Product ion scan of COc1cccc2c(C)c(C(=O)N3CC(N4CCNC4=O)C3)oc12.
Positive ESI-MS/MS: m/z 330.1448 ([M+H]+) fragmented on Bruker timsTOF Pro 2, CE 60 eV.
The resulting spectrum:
strong (>30%): 90.047 99.056 [C4H7N2O+] 103.054 [C8H7+] 118.042 133.066 [C9H9O+] 189.055 [C11H9O3+]
medium (5-30%): 77.039 [C6H5+] 79.055 80.050 [C5H6N+] 82.066 [C5H8N+] 89.039 105.070 [C8H9+] 125.071 [C6H9N2O+] 131.049 [C9H7O+] 146.036 174.032
